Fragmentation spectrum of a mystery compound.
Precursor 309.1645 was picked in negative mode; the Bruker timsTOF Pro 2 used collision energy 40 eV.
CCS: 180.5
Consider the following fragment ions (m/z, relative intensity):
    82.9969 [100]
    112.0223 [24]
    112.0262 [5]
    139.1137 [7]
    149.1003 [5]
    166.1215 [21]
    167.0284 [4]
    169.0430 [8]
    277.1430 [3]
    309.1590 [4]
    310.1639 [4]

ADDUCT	[M-H]-
FORMULA	C16H26N2O2S
GROUPS	amide; alcohol; secondary amine; thiophene
SMILES	CC(CO)(NCC(=O)NCc1cccs1)C1CCCCC1
NAME	2-[(2-cyclohexyl-1-hydroxypropan-2-yl)amino]-N-[(thiophen-2-yl)methyl]acetamide
